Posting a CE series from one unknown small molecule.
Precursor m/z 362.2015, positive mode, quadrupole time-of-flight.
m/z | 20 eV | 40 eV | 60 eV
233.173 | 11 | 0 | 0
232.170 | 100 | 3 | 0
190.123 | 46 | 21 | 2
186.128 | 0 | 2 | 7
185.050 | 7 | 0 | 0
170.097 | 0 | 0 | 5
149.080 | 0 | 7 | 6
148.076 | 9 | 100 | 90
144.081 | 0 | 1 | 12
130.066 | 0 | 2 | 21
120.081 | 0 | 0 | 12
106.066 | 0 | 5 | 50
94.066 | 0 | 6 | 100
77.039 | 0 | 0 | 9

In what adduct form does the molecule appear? [M+H]+. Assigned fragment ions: 232.170 C15H22NO+, 190.123 C12H16NO+, 144.081 C10H10N+, 130.066 C9H8N+. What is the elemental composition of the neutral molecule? C18H27N5OS. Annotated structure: CCn1nnnc1SCCC(=O)Nc1c(C(C)C)cccc1C(C)C.
